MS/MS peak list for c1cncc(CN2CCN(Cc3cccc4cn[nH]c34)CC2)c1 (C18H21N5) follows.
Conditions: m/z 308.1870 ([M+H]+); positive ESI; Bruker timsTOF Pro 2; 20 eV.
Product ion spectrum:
# MINOR
94.0654 [C6H8N+]	158.0605
# MODERATE
176.1182 [C10H14N3+]	178.1343 [C10H16N3+]	215.1295 [C12H15N4+]	224.1186
# MAJOR
131.0606 [C8H7N2+]	308.1874 [C18H22N5+]
CCS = 173.5
